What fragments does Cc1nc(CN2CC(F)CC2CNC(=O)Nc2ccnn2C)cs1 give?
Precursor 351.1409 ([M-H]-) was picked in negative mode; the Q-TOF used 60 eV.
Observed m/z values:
60.037		49 = C3H5F-;
65.018		32;
81.033		405;
94.042		23;
96.057		999 = C4H6N3-
CCS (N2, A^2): 195.5
